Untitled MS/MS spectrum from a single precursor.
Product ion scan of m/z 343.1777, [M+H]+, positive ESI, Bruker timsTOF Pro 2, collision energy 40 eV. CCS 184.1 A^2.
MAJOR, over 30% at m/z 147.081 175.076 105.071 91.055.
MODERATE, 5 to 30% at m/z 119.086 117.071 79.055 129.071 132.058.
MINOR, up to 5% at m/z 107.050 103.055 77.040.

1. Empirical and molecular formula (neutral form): C18H22N4O3
2. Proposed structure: Cn1cnnc1C1CN(C(=O)c2cc(C3CC3)oc2C2CC2)CCO1
